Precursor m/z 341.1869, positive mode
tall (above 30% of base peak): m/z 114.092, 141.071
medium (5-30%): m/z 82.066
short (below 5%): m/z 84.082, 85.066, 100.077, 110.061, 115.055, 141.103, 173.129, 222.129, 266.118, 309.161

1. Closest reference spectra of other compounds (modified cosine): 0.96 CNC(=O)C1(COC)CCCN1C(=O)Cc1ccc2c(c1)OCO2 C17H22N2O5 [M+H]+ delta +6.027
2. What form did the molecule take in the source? [M+H]+
3. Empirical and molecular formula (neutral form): C20H24N2O3
4. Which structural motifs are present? amide; methoxy; benzene ring; pyrrolidine
5. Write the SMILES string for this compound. CNC(=O)C1(COC)CCCN1C(=O)Cc1cccc2ccccc12
6. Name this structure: 2-(methoxymethyl)-N-methyl-1-[2-(naphthalen-1-yl)acetyl]pyrrolidine-2-carboxamide
7. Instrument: Bruker timsTOF Pro 2
8. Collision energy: 40 eV
9. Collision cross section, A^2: 177.8
